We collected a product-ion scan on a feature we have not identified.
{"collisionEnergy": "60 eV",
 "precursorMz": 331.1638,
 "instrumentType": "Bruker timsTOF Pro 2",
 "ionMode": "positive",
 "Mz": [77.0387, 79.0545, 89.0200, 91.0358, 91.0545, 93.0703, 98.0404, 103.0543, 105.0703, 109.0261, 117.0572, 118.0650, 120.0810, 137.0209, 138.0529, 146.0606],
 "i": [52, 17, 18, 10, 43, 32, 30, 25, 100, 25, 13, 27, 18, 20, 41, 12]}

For [M+H]+ the neutral molecule weighs 331.1638 - 1.0073 = 330.1565.
46 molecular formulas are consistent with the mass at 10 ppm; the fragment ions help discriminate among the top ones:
C11H19FN8O3 +0.3 ppm, 100%
C16H21F3N2O2 +3.1 ppm, 100%
C16H24F2N2OS -3.7 ppm, 95%
C14H18N8O2 +3.8 ppm, 94%
Coverage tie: C16H21F3N2O2 and C11H19FN8O3. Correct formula C16H21F3N2O2, mass error +3.1 ppm, RDBE 6.
Subformula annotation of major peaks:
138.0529 C5H7F3N+, loss of C11H15NO2
118.0650 C8H8N+, loss of C8H14F3NO2
109.0261 C4H4F3+, loss of C12H18N2O2
105.0703 C8H9+, loss of C8H13F3N2O2
103.0543 C8H7+, loss of C8H15F3N2O2
98.0404 C5H5FN+, loss of C11H17F2NO2
93.0703 C7H9+, loss of C9H13F3N2O2
91.0545 C7H7+, loss of C9H15F3N2O2; benzyl/tropylium
77.0387 C6H5+, loss of C10H17F3N2O2; phenyl
Fragment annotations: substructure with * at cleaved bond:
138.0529 *C1CNCC1C(F)(F)F
118.0650 *Cc1ccccc1CN*
105.0703 *Cc1ccccc1C*
103.0543 *Cc1ccccc1C*
Structure: CCOCc1ccccc1CNC(=O)C1CNCC1C(F)(F)F (C16H21F3N2O2).
